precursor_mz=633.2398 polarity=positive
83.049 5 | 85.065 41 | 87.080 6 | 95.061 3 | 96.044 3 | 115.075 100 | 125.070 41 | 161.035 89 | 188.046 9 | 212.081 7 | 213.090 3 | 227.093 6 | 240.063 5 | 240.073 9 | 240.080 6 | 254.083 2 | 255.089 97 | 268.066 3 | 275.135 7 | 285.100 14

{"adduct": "[2M+H]+", "formula": "C15H16N4O4", "fragments": "255.089 C13H11N4O2+; 125.070 C6H9N2O+; 115.075 C6H11O2+", "smiles": "COC1(c2noc(-c3cccc4[nH]c(=O)[nH]c34)n2)CCOCC1", "instrument": "Bruker timsTOF Pro 2", "collision_energy": "60 eV", "ccs": "239.8"}
